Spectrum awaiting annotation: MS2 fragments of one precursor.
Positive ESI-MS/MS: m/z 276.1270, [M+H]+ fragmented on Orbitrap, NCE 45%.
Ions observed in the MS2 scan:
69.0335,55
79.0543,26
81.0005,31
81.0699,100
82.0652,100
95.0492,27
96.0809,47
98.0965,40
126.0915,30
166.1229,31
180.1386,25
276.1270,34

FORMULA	C12H21NO4S
GROUPS	amide; piperidine
SMILES	CC1(C(=O)N2CCC(CS(C)(=O)=O)CC2)COC1
